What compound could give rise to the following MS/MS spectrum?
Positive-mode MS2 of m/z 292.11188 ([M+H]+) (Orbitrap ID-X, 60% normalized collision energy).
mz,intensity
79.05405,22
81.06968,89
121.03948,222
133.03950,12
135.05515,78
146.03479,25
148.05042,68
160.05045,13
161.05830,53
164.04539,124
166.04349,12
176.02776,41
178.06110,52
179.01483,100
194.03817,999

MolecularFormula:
C14H17N3O2S
Annotated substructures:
alcohol; thioether; pyridine; pyrimidine
Best-matching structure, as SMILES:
CSc1ncc2ccc(=O)n(C3CCCC3(C)O)c2n1
What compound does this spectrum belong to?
8-((1S,2S)-2-Hydroxy-2-methylcyclopentyl)-2-(methylthio)pyrido[2,3-d]pyrimidin-7(8H)-one
